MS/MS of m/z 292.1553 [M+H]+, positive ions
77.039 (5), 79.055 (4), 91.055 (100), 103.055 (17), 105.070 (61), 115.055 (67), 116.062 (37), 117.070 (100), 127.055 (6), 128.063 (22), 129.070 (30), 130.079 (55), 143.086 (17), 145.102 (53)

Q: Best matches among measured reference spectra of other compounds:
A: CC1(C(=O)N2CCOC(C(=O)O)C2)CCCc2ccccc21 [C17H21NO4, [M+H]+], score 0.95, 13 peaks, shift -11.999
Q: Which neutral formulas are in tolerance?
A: C13H22FNO5 (-0.6 ppm), C17H17N5 (-1.3 ppm), C16H21NO4 (+3.3 ppm), C14H26FNS2 (-3.6 ppm), C10H22N5O3P (+6.9 ppm); 18 CHNOPSFCl formulas within 10 ppm
Q: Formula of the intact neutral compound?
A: C16H21NO4
Q: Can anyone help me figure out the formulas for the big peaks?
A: 130.079 C10H10+; 117.070 C9H9+; 115.055 C9H7+; 105.070 C8H9+; 91.055 C7H7+
Q: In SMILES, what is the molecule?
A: COC(=O)C(CO)NC(=O)C1(C)CCc2ccccc2C1
Q: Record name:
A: methyl (2S)-3-hydroxy-2-[(2-methyl-1,2,3,4-tetrahydronaphthalen-2-yl)formamido]propanoate
Q: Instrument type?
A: Bruker timsTOF Pro 2
Q: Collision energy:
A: 60 eV
